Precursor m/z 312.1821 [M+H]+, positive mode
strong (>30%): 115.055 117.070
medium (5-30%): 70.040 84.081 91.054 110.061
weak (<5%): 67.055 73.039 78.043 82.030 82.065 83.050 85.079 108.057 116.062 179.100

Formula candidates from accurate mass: C17H21N5O (+0.7 ppm), C13H26FNO6 (+1.3 ppm), C16H26ClN3O (-5.2 ppm), C13H27ClFN3O2 (-8.9 ppm); 20 CHNOPSFCl formulas within 10 ppm
Assigned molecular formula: C17H21N5O
Identify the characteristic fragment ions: 91.054 = benzyl/tropylium, 84.081 = tetrahydropyridinium (piperidine type)
Proposed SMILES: O=C(NC1CCc2ccccc21)N1CCC(n2cncn2)CC1
Name: N-(2,3-dihydro-1H-inden-1-yl)-4-(1H-1,2,4-triazol-1-yl)piperidine-1-carboxamide
Which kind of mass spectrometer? Bruker timsTOF Pro 2
CE: 60 eV
Collision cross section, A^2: 164.4
